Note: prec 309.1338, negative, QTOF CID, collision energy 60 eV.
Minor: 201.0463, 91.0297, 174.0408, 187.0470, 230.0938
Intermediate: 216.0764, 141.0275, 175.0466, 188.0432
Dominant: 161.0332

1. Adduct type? [M-H]-
2. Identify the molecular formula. C15H17F3N4
3. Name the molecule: 3-({4-[4-(trifluoromethyl)-1H-imidazol-2-yl]piperidin-1-yl}methyl)pyridine
4. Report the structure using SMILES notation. FC(F)(F)c1c[nH]c(C2CCN(Cc3cccnc3)CC2)n1
